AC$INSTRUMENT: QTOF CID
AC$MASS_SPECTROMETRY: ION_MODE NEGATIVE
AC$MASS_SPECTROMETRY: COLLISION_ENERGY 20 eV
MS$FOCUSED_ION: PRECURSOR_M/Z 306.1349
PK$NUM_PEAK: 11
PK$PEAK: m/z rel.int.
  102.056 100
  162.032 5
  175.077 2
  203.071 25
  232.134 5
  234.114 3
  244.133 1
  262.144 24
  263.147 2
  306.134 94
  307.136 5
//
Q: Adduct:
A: [M-H]-
Q: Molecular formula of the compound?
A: C16H21NO5
Q: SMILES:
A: CCN(CC(=O)O)C(=O)CCc1ccc2c(c1)OCCCO2
